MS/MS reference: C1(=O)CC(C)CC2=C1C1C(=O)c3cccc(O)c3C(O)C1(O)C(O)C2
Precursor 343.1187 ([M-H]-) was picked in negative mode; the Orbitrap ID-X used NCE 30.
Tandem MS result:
121.029 (999), 149.024 (492), 281.081 (418), 175.076 (200), 307.096 (152), 297.112 (111), 263.106 (92), 93.034 (57), 295.096 (49), 325.106 (36), 279.101 (36), 202.027 (36), 173.024 (21)
